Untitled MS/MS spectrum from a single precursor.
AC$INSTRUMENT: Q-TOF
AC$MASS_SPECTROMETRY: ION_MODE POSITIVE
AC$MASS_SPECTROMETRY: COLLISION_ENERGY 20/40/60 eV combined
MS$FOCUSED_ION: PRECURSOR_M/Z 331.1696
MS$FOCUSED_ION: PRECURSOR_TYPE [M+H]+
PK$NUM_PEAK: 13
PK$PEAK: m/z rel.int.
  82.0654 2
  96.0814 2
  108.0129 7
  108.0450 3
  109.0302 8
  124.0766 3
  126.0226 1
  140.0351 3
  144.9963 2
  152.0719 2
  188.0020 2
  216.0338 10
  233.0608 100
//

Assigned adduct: [M+H]+. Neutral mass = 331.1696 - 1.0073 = 330.1623 Da.
Mass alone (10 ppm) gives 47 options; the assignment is C15H26N2O4S, error +3.0 ppm, RDBE 4.
Explaining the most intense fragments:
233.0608 C8H13N2O4S+, loss of C7H14
216.0338 C8H10NO4S+, loss of C7H17N
124.0766 C7H10NO+, loss of C8H17NO3S
108.0129 C2H6NO2S+, loss of C13H21NO2
Bond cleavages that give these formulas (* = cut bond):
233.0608 *NC(=O)c1cc(S(=O)(=O)N(C)C)oc1C
216.0338 *C(=O)c1cc(S(=O)(=O)N(C)C)oc1C
108.0129 *S(=O)(=O)N(C)C
Answer: C15H26N2O4S, CCC(CC)(CC)NC(=O)c1cc(S(=O)(=O)N(C)C)oc1C
